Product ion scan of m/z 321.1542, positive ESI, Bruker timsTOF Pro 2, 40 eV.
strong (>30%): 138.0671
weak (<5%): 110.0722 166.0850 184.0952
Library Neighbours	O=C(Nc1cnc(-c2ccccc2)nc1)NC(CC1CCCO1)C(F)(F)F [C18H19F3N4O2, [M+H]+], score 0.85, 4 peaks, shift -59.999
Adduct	[M+H]+
Candidate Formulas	C9H21N8O3P (-1.6 ppm), C10H21ClN8O2 (-2.1 ppm), C13H19F3N4O2 (+2.9 ppm), C18H24O3S (+7.2 ppm); 34 CHNOPSFCl formulas within 10 ppm
Formula	C13H19F3N4O2
Precursor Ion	C13H20F3N4O2+
Fragments	184.0952 C7H13F3NO+
Rdbe	5
Groups	alcohol; urea; pyrazole; trifluoromethyl
Smiles	Cc1cc(NC(=O)N2CCCC(O)(C(F)(F)F)CC2)n(C)n1
Name	N-(1,3-dimethyl-1H-pyrazol-5-yl)-4-hydroxy-4-(trifluoromethyl)azepane-1-carboxamide
